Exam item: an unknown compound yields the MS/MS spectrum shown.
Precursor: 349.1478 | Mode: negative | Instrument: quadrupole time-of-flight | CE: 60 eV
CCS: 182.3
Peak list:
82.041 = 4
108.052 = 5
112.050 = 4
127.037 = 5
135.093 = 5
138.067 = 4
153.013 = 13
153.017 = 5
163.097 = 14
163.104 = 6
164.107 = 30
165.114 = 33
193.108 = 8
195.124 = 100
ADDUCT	[M-H]-
FORMULA	C17H20F2N4O2
NAME	2-(2,3-difluorophenyl)-1-{2-[3-(methoxymethyl)-1H-1,2,4-triazol-5-yl]piperidin-1-yl}ethan-1-one
SMILES	C1(c2nc(COC)n[nH]2)CCCCN1C(=O)Cc1cccc(F)c1F
